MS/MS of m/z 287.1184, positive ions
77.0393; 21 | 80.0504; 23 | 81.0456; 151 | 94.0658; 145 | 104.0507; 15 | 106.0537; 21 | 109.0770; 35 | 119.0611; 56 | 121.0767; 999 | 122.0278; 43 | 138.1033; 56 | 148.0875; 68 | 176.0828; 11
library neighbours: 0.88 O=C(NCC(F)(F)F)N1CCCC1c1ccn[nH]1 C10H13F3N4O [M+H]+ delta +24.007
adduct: [M+H]+
neutral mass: 286.1100
formula: C11H18N4O3S
precursor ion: C11H19N4O3S+
smiles: CCS(=O)(=O)NCC(=O)N1CCCC1c1ccn[nH]1
instrument: Bruker timsTOF Pro 2
collision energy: 40 eV
ccs: 158.6
